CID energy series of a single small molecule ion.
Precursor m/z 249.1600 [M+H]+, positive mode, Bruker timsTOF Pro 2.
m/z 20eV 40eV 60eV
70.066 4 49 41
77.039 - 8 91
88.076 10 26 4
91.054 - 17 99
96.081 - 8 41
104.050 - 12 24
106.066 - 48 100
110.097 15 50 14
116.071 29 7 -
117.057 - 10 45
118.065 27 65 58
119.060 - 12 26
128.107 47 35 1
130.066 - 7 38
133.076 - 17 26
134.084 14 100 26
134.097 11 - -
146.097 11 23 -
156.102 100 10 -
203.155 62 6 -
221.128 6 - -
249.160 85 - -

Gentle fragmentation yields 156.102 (C8H14NO2+) as the main ion, while stronger fragmentation makes 106.066 (C7H8N+) the main ion.
Formula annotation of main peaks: 203.155 C13H19N2+, 156.102 C8H14NO2+, 146.097 C10H12N+, 134.097 C9H12N+, 134.084 C8H10N2+, 133.076 C8H9N2+, 130.066 C9H8N+, 128.107 C7H14NO+. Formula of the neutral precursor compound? C14H20N2O2. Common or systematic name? 2-[3-(phenylamino)pyrrolidin-1-yl]butanoic acid. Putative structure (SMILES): CCC(C(=O)O)N1CCC(Nc2ccccc2)C1.
